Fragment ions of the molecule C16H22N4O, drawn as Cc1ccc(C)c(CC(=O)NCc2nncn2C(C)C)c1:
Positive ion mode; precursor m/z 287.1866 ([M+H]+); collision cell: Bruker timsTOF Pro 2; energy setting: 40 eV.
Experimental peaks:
70.041   129 <C2H4N3+> | 82.041   272 <C3H4N3+> | 91.055   74 <C7H7+> | 99.068   625 <C3H7N4+> | 112.088   29 <C5H10N3+> | 117.071   26 <C9H9+> | 119.087   999 <C9H11+> | 124.088   59 <C6H10N3+> | 141.115   148 <C6H13N4+>
